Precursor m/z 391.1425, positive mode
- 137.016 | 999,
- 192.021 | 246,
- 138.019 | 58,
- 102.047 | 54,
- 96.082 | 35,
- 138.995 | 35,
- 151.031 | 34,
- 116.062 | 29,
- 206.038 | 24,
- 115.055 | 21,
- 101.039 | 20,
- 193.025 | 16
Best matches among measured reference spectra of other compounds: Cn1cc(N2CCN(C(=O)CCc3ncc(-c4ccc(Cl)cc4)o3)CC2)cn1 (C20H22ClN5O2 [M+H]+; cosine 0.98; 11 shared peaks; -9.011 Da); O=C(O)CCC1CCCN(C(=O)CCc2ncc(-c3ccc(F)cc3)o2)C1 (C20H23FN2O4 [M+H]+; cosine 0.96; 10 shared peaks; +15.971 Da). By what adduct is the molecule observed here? [M+H]+. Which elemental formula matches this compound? C20H23ClN2O4. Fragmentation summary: 192.021 C10H7ClNO+, 96.082 C6H10N+. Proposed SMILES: O=C(O)CCC1CCCN(C(=O)CCc2ncc(-c3ccc(Cl)cc3)o2)C1. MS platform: Bruker timsTOF Pro 2. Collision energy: 60 eV. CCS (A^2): 197.9.
